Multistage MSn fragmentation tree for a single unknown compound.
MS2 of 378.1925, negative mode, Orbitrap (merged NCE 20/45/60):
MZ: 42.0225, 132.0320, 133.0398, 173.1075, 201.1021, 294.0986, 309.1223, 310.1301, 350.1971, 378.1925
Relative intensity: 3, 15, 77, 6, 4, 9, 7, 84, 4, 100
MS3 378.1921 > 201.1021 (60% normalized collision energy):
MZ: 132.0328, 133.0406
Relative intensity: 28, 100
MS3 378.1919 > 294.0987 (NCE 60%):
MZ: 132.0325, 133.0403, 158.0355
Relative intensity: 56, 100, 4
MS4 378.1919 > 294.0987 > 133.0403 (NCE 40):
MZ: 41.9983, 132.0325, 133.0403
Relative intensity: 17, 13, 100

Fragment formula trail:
C21H24N5O2- -(C6H12)-> C15H12N5O2- -(C8H7N3O)-> C7H5N2O-
{"adduct": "[M-H]-", "formula": "C21H25N5O2", "name": "1-cyclopentyl-N-{[2-(dimethylamino)pyridin-4-yl]methyl}-2-oxo-2,3-dihydro-1H-1,3-benzodiazole-5-carboxamide", "smiles": "CN(C)c1cc(CNC(=O)c2ccc3c(c2)[nH]c(=O)n3C2CCCC2)ccn1"}
